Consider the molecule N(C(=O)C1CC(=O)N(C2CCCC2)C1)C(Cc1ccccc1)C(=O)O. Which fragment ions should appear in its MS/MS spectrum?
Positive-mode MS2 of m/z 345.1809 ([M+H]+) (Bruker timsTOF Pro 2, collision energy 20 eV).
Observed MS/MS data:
{"Mz": [345.1813,299.1762,277.1193,259.1083,248.0926,231.1136,230.0819,202.0873,198.1132,166.0867,120.0815,98.0973],
 "rel": [1.00,0.17,0.45,0.04,0.17,0.48,0.07,0.06,0.03,0.06,0.08,0.37]}
CCS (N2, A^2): 184.3
